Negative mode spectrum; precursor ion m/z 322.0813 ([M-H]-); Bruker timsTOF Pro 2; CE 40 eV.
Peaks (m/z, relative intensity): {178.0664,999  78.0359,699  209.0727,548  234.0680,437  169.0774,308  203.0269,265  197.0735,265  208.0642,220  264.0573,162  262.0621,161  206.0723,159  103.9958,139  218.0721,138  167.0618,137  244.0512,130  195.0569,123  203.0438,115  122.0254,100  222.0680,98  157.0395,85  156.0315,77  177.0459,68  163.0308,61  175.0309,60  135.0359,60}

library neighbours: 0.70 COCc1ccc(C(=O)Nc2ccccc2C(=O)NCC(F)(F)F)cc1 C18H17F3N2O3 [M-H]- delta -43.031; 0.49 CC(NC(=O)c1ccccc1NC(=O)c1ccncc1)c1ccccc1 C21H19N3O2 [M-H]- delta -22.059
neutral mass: 323.0882
formula: C15H12F3N3O2
fragments: 264.0573 C15H7FN3O-, 262.0621 C15H8N3O2-, 209.0727 C10H10FN2O2-, 208.0642 C13H8N2O-, 206.0723 C13H8N3-, 203.0269 C10H4FN2O2-, 169.0774 C11H9N2-, 103.9958 C3F2NO-
groups: amide, benzene ring, pyridine, trifluoromethyl
smiles: O=C(Nc1ccccc1C(=O)NCC(F)(F)F)c1ccncc1
name: N-{2-[(2,2,2-trifluoroethyl)carbamoyl]phenyl}pyridine-4-carboxamide
